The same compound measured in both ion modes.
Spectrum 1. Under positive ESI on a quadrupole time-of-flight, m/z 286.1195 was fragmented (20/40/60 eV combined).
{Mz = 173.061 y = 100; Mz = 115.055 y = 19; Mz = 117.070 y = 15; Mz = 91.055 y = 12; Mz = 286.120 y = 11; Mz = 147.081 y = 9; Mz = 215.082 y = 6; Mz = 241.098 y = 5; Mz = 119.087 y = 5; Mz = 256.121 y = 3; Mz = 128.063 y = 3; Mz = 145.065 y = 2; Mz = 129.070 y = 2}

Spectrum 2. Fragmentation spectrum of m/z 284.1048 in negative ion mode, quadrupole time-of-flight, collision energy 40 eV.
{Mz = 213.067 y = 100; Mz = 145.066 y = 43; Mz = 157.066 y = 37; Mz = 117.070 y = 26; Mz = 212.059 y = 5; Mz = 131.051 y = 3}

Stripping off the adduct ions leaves 285.1122 from 286.1195 as [M+H]+; 285.1121 from 284.1048 as [M-H]-.
FORMULA: C15H15N3O3
FRAGMENTS: from the [M-H]- precursor, 157.066 C11H9O-, 145.066 C10H9O-, 117.070 C9H9-
SMILES: o1c(C(=O)Nc2nonc2CC)c(C)c2cc(C)ccc12
